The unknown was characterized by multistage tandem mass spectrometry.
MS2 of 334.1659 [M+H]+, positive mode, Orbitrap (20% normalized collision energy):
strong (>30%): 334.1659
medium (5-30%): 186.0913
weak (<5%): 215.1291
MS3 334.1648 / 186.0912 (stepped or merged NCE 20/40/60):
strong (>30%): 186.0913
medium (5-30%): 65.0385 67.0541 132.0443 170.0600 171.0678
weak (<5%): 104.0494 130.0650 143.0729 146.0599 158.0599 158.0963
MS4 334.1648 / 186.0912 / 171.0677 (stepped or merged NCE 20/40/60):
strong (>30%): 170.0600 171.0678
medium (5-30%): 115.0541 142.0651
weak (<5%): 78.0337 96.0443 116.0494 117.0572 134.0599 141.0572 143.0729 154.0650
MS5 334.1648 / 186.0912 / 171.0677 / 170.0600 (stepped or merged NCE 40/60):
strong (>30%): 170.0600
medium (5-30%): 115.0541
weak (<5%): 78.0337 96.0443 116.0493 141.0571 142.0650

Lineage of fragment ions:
C19H20N5O+, minus C7H8N4 gives C12H12NO+, minus CH3 gives C11H9NO+, minus H gives C11H8NO+
Q: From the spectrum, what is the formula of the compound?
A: C19H19N5O
Q: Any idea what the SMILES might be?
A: Cn1c(N2CCCC(c3nc4ccccc4o3)C2)nc2cccnc21
